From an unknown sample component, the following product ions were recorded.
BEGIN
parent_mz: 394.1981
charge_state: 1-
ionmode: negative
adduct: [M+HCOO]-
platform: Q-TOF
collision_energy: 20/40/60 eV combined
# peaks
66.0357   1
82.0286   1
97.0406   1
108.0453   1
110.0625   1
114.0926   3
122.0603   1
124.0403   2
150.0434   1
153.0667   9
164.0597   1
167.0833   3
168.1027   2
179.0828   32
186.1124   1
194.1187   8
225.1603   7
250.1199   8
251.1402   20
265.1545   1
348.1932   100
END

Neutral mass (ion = [M+HCOO]-): 394.1981 - 44.9982 = 349.1999 Da.
Of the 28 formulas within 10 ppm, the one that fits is C18H27N3O4 (-0.7 ppm, RDBE 7).
My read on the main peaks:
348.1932 C18H26N3O4-, loss of formic acid from the adduct (CH2O2)
251.1402 C13H19N2O3-, loss of C6H9NO3
250.1199 C12H16N3O3-, loss of C7H12O3
225.1603 C12H21N2O2-, loss of C7H7NO4
194.1187 C11H16NO2-, loss of C8H12N2O4
179.0828 C9H11N2O2-, loss of C10H17NO4
153.0667 C7H9N2O2-, loss of C12H19NO4
Candidate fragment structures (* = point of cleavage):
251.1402 *CCN(CC(*)=O)C(=O)C(C)NC(=O)CC(C)(C)C
250.1199 *NC(C)C(=O)N1CCN(c2ccc(C)o2)C(=O)C1
225.1603 *CCN(C*)C(=O)C(C)NC(=O)CC(C)(C)C
179.0828 *N1CCN(c2ccc(C)o2)C(=O)C1
Formula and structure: C18H27N3O4; Cc1ccc(N2CCN(C(=O)C(C)NC(=O)CC(C)(C)C)CC2=O)o1
